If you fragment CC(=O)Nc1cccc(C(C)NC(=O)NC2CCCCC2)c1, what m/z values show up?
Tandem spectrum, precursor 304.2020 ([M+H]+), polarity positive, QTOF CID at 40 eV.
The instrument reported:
"162.0924","35" (C10H12NO+)
"144.0819","5" (C10H10N+)
"143.1192","4" (C7H15N2O+)
"120.0817","100" (C8H10N+)
"103.0550","4" (C8H7+)
"100.1130","14" (C6H14N+)
"83.0858","21" (C6H11+)
CCS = 173.6
